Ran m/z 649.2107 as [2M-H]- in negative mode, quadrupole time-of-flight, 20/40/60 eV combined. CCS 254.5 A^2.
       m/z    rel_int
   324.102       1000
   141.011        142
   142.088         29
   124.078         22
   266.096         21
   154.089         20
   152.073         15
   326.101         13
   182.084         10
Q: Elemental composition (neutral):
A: C16H20ClNO4
Q: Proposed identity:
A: 4-[2-(4-chloro-2-methylphenoxy)acetamido]cyclohexane-1-carboxylic acid
Q: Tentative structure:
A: Cc1cc(Cl)ccc1OCC(=O)NC1CCC(C(=O)O)CC1
